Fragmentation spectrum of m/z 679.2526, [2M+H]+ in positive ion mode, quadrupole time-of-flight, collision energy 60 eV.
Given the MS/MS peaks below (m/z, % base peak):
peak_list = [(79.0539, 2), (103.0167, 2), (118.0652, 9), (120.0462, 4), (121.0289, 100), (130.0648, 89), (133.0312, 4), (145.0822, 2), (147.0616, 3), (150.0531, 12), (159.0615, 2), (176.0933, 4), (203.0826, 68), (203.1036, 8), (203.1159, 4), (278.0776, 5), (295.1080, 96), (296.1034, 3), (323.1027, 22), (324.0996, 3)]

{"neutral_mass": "339.1219", "precursor_ion": "C36H35N6O8+", "formula": "C18H17N3O4", "rdbe": "12", "smiles": "NC(=O)c1ccc(OCC(=O)N2c3ccccc3CC2C(N)=O)cc1"}
